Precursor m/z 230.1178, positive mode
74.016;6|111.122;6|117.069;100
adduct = [M+H-H2O]+
formula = C14H17NO3
smiles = Cc1ccc(CCNC(=O)C2CC2C(=O)O)cc1
instrument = Bruker timsTOF Pro 2
collision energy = 40 eV
ccs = 148.5
